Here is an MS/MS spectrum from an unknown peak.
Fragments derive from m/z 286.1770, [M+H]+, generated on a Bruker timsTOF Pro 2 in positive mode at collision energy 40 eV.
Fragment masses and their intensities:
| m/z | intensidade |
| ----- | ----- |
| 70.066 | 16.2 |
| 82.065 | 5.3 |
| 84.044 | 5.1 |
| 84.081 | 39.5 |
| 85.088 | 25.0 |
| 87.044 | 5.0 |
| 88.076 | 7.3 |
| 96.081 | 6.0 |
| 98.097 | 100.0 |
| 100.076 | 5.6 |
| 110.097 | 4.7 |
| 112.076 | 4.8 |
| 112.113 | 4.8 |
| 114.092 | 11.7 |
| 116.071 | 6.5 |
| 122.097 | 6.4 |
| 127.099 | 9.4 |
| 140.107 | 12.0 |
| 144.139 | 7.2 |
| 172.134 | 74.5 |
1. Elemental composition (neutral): C13H23N3O4
2. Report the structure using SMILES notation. COCc1nc(CN2CC(COC)OC(C)(C)C2)no1
